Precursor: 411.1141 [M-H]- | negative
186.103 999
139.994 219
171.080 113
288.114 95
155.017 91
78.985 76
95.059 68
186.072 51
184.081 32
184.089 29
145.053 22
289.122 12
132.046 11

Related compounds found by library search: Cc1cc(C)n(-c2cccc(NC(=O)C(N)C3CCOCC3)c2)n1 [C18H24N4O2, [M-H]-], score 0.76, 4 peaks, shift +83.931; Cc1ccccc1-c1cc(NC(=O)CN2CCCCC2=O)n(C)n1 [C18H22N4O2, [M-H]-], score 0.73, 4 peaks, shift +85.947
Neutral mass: 412.1205
What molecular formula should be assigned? C20H20N4O4S
PRECURSOR_FORMULA: C20H19N4O4S-
Precursor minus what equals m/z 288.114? C2H5NO3S
Which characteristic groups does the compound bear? amide, sulfone, benzene ring, pyrazole
Which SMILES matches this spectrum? Cc1cc(C)n(-c2cccc(NC(=O)c3ccc(S(=O)(=O)CC(N)=O)cc3)c2)n1
Instrument: Bruker timsTOF Pro 2
Collision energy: 60 eV
Collision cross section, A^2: 224.7
